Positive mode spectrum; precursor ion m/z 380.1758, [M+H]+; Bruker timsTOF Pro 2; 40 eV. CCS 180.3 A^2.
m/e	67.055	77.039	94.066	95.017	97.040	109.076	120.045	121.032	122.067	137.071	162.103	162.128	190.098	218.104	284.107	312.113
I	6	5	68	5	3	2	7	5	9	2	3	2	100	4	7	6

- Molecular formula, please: C17H25N5O3S
- Enter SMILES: C(C)S(=O)(=O)CCc1noc(C2CCc3nnn(C4CCCC4)c3C2)n1
